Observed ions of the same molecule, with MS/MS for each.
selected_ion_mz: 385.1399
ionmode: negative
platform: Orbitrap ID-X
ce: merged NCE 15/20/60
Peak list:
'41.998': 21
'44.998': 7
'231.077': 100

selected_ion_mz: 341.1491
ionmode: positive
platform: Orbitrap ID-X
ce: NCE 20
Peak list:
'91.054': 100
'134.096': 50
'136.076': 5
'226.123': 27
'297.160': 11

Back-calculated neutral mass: 340.1417 from 385.1399 as [M+HCOO]-; 340.1418 from 341.1491 as [M+H]+.
Formula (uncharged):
C19H20N2O4
Can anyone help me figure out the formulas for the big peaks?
from the [M+HCOO]- precursor, 231.077 C12H11N2O3-, 44.998 CHO2-, 41.998 CNO-
In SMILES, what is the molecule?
CC(NC(=O)OCc1ccccc1)C(=O)NCC(=O)c1ccccc1
Known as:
[1-(2-oxo-2-phenyl-ethylcarbamoyl)-ethyl]-carbamic acid benzyl ester
